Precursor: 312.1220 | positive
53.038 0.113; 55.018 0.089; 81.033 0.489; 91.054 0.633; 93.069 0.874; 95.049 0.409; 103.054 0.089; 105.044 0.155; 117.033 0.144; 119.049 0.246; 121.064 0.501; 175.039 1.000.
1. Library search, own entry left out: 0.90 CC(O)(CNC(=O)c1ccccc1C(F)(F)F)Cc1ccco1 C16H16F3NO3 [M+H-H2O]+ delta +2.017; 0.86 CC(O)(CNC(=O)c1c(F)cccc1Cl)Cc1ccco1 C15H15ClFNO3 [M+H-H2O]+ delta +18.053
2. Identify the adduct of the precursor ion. [M+H-H2O]+
3. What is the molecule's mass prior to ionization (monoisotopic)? 329.1263
4. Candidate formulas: C13H28ClNO2S2 (+0.9 ppm), C18H19NO5 (-3.1 ppm), C14H15F4N5 (-3.3 ppm); 24 CHNOPSFCl formulas within 5 ppm
5. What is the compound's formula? C18H19NO5
6. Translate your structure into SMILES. COc1cccc2cc(C(=O)NCC(C)(O)Cc3ccco3)oc12
7. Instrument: Orbitrap ID-X
8. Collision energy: NCE 60%
